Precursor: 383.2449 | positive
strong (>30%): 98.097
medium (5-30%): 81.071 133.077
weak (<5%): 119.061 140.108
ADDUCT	[M+H]+
NEUTRAL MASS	382.2369
CANDIDATE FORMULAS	C15H30N10S (+0.2 ppm), C22H30N4O2 (+2.0 ppm), C16H35ClN4O4 (+7.7 ppm); 43 CHNOPSFCl formulas within 10 ppm
FORMULA	C22H30N4O2
FRAGMENTS	133.077 C8H9N2+; 98.097 C6H12N+; 81.071 C6H9+
SMILES	CC(=O)NC1(C(=O)N2CCCC(Cn3cnc4ccccc43)C2)CCCCC1
INSTRUMENT	Bruker timsTOF Pro 2
COLLISION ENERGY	60 eV
CCS	191.4
